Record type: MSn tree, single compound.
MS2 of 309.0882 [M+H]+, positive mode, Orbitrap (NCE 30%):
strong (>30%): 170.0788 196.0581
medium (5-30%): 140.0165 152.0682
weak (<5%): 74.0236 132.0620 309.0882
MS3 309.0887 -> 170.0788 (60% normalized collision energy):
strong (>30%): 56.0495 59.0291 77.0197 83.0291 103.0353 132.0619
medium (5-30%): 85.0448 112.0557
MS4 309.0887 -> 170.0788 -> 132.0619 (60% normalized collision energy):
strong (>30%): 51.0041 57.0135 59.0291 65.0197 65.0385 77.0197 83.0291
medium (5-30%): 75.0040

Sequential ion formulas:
C12H16F3N2O2S+ -(C6H5NOS)-> C6H11F3NO+ -(FH3O)-> C6H8F2N+
{"formula": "C12H15F3N2O2S", "smiles": "c1scc(NC(=O)N2CCC(O)(C(F)(F)F)CC2)c1C"}
